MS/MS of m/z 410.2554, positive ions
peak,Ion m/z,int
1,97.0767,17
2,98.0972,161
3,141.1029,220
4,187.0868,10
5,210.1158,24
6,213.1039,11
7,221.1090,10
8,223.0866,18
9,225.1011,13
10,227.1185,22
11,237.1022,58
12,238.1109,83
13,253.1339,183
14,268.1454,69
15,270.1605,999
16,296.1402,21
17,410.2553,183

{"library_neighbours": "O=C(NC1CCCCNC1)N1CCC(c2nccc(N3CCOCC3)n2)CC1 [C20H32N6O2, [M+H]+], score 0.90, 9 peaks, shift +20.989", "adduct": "[M+H]+", "formula": "C23H31N5O2", "precursor_ion": "C23H32N5O2+", "groups": "methoxy; secondary amine; urea; benzene ring; piperidine; pyrimidine", "smiles": "COc1ccccc1-c1ccnc(C2CCN(C(=O)NC3CCCCNC3)CC2)n1", "instrument": "Bruker timsTOF Pro 2", "collision_energy": "stepped 20/40/60 eV", "ccs": "194.9"}
